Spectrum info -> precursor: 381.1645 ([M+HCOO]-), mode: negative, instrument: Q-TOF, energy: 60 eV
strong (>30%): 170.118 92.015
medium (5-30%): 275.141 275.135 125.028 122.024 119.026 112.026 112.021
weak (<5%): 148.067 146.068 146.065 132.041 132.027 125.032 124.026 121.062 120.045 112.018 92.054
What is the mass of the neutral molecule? 336.1661. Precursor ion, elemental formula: C16H24F3N2O5-. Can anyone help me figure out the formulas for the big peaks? 170.118 C9H16NO2-, 132.041 C6H6F2O-, 122.024 C6H4NO2-, 120.045 C7H6NO-, 92.015 C5H2NO-. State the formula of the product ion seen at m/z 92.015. C5H2NO-. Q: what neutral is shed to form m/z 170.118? C7H8F3NO3. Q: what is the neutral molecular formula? C15H23F3N2O3. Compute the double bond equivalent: 4. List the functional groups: amide; pyrrolidine; trifluoromethyl. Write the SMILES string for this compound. C(F)(F)(F)C1CN(C(=O)C(C)(C)C2CCOCC2)CC1C(N)=O. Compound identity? (3S,4S)-1-[2-methyl-2-(oxan-4-yl)propanoyl]-4-(trifluoromethyl)pyrrolidine-3-carboxamide.
